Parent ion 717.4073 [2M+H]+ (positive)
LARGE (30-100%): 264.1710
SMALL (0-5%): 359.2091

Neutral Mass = 358.2005
Formula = C19H26N4O3
Fragments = 359.2091 C19H27N4O3+; 264.1710 C14H22N3O2+
Smiles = COC1CC(COc2cccnc2)N(C(=O)c2cnn(C(C)C)c2C)C1
Instrument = Bruker timsTOF Pro 2
Collision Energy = 40 eV
Ccs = 262.1
